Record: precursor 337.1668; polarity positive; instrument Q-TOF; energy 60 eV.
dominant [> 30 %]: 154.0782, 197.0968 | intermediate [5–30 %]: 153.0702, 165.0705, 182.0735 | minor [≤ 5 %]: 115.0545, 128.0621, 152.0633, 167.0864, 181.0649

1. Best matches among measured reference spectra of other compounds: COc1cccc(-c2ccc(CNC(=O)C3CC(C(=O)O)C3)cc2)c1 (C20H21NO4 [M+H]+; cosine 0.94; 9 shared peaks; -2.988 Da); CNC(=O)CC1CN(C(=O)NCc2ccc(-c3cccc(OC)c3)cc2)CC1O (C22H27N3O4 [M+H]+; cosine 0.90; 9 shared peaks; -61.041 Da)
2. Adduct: [M+H]+
3. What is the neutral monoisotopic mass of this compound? 336.1586
4. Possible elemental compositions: C12H25F4N2O2P (+1.6 ppm), C19H20N4O2 (+2.7 ppm), C12H25N4O5P (+9.7 ppm); 43 CHNOPSFCl formulas within 10 ppm
5. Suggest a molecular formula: C19H20N4O2
6. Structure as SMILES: COc1cccc(-c2ccc(CNC(=O)CCn3cncn3)cc2)c1
7. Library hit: N-({3'-methoxy-[1,1'-biphenyl]-4-yl}methyl)-3-(1H-1,2,4-triazol-1-yl)propanamide
